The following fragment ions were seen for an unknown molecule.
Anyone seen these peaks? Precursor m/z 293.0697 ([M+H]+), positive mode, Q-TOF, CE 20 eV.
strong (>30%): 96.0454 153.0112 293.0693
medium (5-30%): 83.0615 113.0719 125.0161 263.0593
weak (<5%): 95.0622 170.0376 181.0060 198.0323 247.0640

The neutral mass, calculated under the [M+H]+ assumption, is 293.0697 - 1.0073 = 292.0624 Da.
Taking C14H13ClN2O3 from the 58 candidates at 10 ppm (+3.3 ppm error, RDBE 9).
Product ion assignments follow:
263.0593 C13H12ClN2O2+, loss of formaldehyde (CH2O)
153.0112 C8H6ClO+, loss of C6H8N2O2
125.0161 C7H6Cl+, loss of C7H8N2O3; chlorobenzyl
113.0719 C5H9N2O+, loss of C9H5ClO2
83.0615 C4H7N2+, loss of C10H7ClO3
Give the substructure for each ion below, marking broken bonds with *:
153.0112 *C1Cc2cc(Cl)ccc2O1
125.0161 *Cc1cc(Cl)ccc1*
Compound: 5-(5-chloro-2,3-dihydro-1-benzofuran-2-yl)-3-(oxolan-3-yl)-1,2,4-oxadiazole. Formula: C14H13ClN2O3. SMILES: Clc1ccc2c(c1)CC(c1nc(C3CCOC3)no1)O2.
